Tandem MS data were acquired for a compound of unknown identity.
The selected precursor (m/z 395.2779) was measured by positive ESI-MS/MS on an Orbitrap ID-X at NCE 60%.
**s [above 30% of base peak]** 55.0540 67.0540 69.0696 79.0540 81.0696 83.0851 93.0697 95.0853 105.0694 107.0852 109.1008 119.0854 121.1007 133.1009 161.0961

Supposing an [M+H-H2O]+ ion, M works out to 395.2779 + 17.0033 = 412.2812 Da.
Note: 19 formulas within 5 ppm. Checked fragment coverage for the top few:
C24H41FO2S +0.1 ppm, 100%
C17H33FN10O -2.7 ppm, 96%
C27H40OS +2.9 ppm, 96%
C23H40O6 -3.2 ppm, 100%
C19H36N6O4 +3.4 ppm, 100%
Candidate C23H40O6 preferred (-3.2 ppm, RDBE 4); candidates such as C19H36N6O4 achieve the same coverage only with more heteroatom kinds.
Main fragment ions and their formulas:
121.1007 C9H13+, loss of C14H26O5
109.1008 C8H13+, loss of C15H26O5
107.0852 C8H11+, loss of C15H28O5
95.0853 C7H11+, loss of C16H28O5
93.0697 C7H9+, loss of C16H30O5
81.0696 C6H9+, loss of C17H30O5
69.0696 C5H9+, loss of C18H30O5; prenyl cation
67.0540 C5H7+, loss of C18H32O5
55.0540 C4H7+, loss of C19H32O5
Substructures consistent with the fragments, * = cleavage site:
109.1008 *CC(C)CC(C)C(*)C
95.0853 *C(C)CC(C)C(*)C
81.0696 *CC(C)C=C(*)C
67.0540 *C(C)=CC(*)C
Taken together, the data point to CC(O)C(C)CC(C)CC(CO)CC(C)C=C(C)C=C(CC(C)C(=O)O)C(=O)O (C23H40O6).
